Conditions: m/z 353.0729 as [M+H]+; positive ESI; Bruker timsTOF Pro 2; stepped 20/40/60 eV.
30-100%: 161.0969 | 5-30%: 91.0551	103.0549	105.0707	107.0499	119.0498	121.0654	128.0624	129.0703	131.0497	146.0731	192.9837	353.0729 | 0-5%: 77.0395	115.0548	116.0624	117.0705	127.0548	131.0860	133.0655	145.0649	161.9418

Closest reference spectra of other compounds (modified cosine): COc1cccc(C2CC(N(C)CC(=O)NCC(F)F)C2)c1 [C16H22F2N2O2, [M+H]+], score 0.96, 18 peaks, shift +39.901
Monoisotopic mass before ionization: 352.0648
Molecular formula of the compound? C16H17ClN2O3S
Top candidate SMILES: COc1cccc(C2CC(N(C)C(=O)c3snc(O)c3Cl)C2)c1
